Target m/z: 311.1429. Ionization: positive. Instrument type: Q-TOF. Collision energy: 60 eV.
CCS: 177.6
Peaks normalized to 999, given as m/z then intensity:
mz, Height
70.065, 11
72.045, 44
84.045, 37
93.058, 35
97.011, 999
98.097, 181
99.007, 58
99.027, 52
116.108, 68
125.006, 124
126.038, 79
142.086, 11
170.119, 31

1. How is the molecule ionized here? [M+H]+
2. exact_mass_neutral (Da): 310.1351
3. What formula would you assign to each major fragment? 126.038 C6H8NS+; 125.006 C6H5OS+; 116.108 C6H14NO+; 99.027 C5H7S+; 98.097 C6H12N+; 97.011 C5H5S+; 84.045 C4H6NO+; 72.045 C3H6NO+
4. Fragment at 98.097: C6H12N+
5. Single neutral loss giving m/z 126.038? C9H15NO3
6. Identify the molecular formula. C15H22N2O3S
7. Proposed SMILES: CC1CN(C(=O)CCNC(=O)Cc2cccs2)CC(C)O1
